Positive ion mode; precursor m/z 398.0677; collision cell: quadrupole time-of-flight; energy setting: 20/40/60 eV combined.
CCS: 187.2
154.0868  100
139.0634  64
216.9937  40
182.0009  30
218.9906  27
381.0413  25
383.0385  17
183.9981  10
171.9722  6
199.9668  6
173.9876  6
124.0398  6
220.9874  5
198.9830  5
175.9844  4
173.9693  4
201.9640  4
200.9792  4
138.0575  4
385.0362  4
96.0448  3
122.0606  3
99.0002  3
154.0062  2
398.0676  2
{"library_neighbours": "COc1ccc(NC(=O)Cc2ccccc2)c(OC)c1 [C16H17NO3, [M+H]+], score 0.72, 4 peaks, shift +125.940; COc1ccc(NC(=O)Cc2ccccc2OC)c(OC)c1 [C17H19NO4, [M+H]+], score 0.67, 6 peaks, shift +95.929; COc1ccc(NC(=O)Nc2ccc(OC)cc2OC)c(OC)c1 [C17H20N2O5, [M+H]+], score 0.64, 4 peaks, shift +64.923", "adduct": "[M+H]+", "formula": "C17H17Cl2N3O4", "precursor_ion": "C17H18Cl2N3O4+", "smiles": "COc1ccc(OC)c(NC(=O)CNc2cc(C(N)=O)c(Cl)cc2Cl)c1"}
